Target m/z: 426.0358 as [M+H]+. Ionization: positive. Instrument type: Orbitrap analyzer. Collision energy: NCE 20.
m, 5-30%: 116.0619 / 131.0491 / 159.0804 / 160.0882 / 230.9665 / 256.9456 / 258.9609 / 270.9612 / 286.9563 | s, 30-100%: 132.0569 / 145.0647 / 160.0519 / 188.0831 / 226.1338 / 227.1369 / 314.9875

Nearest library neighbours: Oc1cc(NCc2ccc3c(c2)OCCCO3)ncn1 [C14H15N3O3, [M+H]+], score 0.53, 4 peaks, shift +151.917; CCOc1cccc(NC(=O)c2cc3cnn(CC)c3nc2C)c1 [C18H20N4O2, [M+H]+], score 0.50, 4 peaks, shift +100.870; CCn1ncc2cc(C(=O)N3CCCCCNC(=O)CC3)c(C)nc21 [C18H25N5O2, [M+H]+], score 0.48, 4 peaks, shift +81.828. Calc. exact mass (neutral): 425.0288. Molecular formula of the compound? C18H17FINO2. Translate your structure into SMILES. C#CCOc1c(I)cc(CNc2ccc(F)cc2)cc1OCC.
